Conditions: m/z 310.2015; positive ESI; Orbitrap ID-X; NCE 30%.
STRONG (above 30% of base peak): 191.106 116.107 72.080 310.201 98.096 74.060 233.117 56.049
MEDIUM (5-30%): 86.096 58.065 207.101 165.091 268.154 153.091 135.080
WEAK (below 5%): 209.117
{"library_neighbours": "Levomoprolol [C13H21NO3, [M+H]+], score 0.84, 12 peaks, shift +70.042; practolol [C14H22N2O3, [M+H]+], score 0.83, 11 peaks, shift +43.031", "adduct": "[M+H]+", "candidate_formulas": "C17H27NO4 (+0.7 ppm), C10H27N7O2S (-1.5 ppm), C14H28FNO5 (-3.0 ppm), C18H23N5 (-3.6 ppm), C11H28N5O3P (+4.0 ppm); 7 CHNOPSFCl formulas within 5 ppm", "formula": "C17H27NO4", "fragments": "191.106 C12H15O2+; 116.107 C6H14NO+; 72.080 C4H10N+", "class": "Phenol esters", "smiles": "CC(=O)Oc1c(C)cc(OCC(O)CNC(C)C)c(C)c1C", "name": "Metipranolol"}
